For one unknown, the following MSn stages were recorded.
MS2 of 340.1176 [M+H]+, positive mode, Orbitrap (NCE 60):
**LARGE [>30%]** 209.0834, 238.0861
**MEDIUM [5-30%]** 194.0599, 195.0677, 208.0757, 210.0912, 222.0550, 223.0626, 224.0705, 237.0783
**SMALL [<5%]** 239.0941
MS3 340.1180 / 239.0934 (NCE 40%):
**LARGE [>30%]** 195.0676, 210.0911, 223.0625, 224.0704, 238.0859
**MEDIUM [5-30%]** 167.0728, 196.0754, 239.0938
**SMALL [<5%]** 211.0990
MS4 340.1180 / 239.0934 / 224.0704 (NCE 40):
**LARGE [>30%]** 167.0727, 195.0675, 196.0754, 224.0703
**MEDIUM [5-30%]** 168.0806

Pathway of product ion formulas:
C19H18NO5+, minus C4H5O3 gives C15H13NO2+, minus CH3 gives C14H10NO2+
Question: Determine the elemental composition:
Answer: C19H17NO5
Question: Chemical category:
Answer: Benzenoids > Phenol ethers > Anisoles
Question: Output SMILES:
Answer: COc1ccc(-c2noc(CC(=O)O)c2-c2ccc(OC)cc2)cc1
Question: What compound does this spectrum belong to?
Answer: mofezolac
